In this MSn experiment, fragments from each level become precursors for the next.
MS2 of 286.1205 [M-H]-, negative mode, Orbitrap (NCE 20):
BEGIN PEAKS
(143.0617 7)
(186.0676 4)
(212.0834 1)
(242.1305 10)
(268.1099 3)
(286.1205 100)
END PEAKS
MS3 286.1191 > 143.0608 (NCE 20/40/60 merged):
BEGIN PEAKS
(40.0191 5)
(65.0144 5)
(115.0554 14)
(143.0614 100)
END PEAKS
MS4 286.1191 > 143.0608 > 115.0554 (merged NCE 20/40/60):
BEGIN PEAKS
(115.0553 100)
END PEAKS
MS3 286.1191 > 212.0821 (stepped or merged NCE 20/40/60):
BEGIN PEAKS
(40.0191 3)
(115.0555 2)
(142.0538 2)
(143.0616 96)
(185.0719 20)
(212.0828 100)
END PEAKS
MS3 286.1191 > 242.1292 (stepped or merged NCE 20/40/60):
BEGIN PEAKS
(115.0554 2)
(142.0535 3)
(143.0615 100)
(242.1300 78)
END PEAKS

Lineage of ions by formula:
C15H16N3O3- -(C6H9NO3)-> C9H7N2- -(N2)-> C9H7-
C15H16N3O3- -(C3H6O2)-> C12H10N3O-
C15H16N3O3- -(CO2)-> C14H16N3O-
FORMULA	C15H17N3O3
SMILES	O=C(O)CCCCNC(=O)c1ccc(-c2ccn[nH]2)cc1
